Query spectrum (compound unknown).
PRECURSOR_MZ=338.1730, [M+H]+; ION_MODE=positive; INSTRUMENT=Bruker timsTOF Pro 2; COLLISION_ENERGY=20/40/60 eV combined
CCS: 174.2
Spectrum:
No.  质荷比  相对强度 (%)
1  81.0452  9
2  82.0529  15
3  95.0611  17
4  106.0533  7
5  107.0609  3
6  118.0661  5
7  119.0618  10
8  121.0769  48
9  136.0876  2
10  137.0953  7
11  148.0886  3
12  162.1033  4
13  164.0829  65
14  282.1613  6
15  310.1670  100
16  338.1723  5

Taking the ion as [M+H]+, the neutral mass is 338.1730 - 1.0073 = 337.1657 Da.
Accurate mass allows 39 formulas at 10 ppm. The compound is C17H19N7O (+1.8 ppm, 12 rings plus double bonds).
Annotated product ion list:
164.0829 C8H10N3O+, loss of C9H10N4
162.1033 C9H12N3+, loss of C8H8N4O
121.0769 C7H9N2+, loss of C10H11N5O
119.0618 C7H7N2+, loss of C10H13N5O
107.0609 C6H7N2+, loss of C11H13N5O
106.0533 C6H6N2+, loss of C11H14N5O
95.0611 C5H7N2+, loss of C12H13N5O
82.0529 C4H6N2+, loss of C13H14N5O
81.0452 C4H5N2+, loss of C13H15N5O
Annotated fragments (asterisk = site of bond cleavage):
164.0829 *C(=O)NC1CCc2nccn2C1
121.0769 *C1CCc2nccn2C1
119.0618 *C1CCc2nccn2C1
107.0609 *CCc1nccn1C*
Assigned: N-{5H,6H,7H,8H-imidazo[1,2-a]pyridin-6-yl}-2-[5-(4-methylphenyl)-2H-1,2,3,4-tetrazol-2-yl]acetamide / C17H19N7O / Cc1ccc(-c2nnn(CC(=O)NC3CCc4nccn4C3)n2)cc1
